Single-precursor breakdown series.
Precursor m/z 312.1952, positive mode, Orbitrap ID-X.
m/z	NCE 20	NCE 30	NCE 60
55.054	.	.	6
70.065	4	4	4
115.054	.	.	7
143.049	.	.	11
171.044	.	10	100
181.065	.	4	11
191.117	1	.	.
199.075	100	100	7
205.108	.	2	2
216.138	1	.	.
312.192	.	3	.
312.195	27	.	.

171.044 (C11H7O2+) becomes the base peak at high energy, while 199.075 (C13H11O2+) holds that role at low energy.
- Which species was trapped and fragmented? [M+H]+
- Label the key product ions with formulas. 199.075 C13H11O2+, 181.065 C13H9O+, 171.044 C11H7O2+, 143.049 C10H7O+
- Give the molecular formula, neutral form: C20H25NO2
- Proposed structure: CCOc1ccc2ccccc2c1C(=O)NC1CCCCCC1
- Compound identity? N-cycloheptyl-2-ethoxy-1-naphthamide
